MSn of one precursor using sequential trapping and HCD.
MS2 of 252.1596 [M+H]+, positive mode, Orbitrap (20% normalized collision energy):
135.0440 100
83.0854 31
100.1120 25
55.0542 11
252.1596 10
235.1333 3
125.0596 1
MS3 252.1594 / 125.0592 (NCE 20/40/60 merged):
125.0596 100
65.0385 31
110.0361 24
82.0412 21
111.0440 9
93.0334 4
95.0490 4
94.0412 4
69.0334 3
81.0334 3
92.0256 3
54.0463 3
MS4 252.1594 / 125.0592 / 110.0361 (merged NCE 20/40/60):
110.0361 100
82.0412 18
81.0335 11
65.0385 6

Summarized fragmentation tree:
C14H22NO3+, minus C7H13NO gives C7H9O2+, minus CH3 gives C6H6O2+
FORMULA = C14H21NO3
NAME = N-(1-hydroxy-4-methylpentan-2-yl)-3-methoxybenzamide
SMILES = COc1cccc(C(=O)NC(CO)CC(C)C)c1
